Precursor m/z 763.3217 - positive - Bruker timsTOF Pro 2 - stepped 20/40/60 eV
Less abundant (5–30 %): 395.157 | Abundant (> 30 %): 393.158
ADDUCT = [2M+Na]+
FORMULA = C16H26N4O4S
